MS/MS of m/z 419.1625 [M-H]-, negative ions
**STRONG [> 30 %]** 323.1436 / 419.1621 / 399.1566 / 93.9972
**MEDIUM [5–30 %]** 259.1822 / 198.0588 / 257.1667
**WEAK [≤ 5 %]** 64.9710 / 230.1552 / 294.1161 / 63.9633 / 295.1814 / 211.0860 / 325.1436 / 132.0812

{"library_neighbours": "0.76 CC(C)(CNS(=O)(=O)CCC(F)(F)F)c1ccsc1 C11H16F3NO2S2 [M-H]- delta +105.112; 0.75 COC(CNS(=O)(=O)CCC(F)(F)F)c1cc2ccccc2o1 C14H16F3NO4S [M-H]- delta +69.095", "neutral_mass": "420.1694", "candidate_formulas": "C19H27F3N2O3S (+0.8 ppm), C16H28F4N2O4S (-1.9 ppm), C14H28N8O3S2 (-6.7 ppm), C14H34ClN4O4PS (-6.9 ppm), C15H34Cl2N4O3S (-7.4 ppm); 171 CHNOPSFCl formulas within 10 ppm", "formula": "C19H27F3N2O3S", "precursor_ion": "C19H26F3N2O3S-", "fragments": "399.1566 C19H25F2N2O3S-; 323.1436 C16H23N2O3S-; 230.1552 C15H20NO-; 198.0588 C9H12NO2S-; 93.9972 CH4NO2S-; 64.9710 HO2S-", "smiles": "CNS(=O)(=O)c1cc(C(=O)N(CCC(F)(F)F)C2CCCCC2)cc(C)c1C", "name": "N-cyclohexyl-3,4-dimethyl-5-(methylsulfamoyl)-N-(3,3,3-trifluoropropyl)benzamide", "instrument": "Bruker timsTOF Pro 2", "collision_energy": "stepped 20/40/60 eV", "ccs": "199.1"}
